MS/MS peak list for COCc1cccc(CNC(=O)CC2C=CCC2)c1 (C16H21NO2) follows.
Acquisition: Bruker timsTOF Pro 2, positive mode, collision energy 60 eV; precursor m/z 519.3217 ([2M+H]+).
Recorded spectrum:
{171.118;87 | 157.103;59 | 143.086;60 | 141.073;42 | 135.082;175 "C9H11O+" | 129.070;72 | 120.083;49 "C8H10N+" | 105.071;999 "C8H9+" | 91.056;106 "C7H7+" | 81.071;238 "C6H9+" | 79.055;57 "C6H7+"}
